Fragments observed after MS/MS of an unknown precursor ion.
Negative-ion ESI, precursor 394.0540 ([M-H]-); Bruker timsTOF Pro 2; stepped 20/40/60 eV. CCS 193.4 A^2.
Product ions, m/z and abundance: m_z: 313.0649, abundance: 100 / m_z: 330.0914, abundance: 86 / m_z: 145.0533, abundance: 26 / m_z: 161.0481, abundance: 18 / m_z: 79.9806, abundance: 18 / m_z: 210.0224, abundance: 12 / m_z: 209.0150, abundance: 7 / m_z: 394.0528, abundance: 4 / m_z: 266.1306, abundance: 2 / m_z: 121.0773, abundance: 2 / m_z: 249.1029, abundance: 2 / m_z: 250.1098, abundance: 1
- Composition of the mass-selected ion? C16H16N3O5S2-
- Note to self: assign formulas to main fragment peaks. 313.0649 C16H13N2O3S-; 210.0224 C9H8NO3S-; 209.0150 C9H7NO3S-; 145.0533 C9H7NO-; 79.9806 H2NO2S-
- Identify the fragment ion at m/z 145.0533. C9H7NO-
- Assigned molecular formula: C16H17N3O5S2
- SMILES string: NS(=O)(=O)Cc1ccc(NS(=O)(=O)c2ccc3c(c2)CCC(=O)N3)cc1
